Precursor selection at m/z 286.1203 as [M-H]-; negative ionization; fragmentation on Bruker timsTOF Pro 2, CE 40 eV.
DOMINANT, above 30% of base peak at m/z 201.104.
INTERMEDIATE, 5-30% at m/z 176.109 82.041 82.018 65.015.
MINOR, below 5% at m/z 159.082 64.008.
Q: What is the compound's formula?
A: C15H17N3O3
Q: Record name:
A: 5-[3-(2-methylphenyl)butanamido]-1H-pyrazole-3-carboxylic acid
Q: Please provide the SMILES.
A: Cc1ccccc1C(C)CC(=O)Nc1cc(C(=O)O)n[nH]1
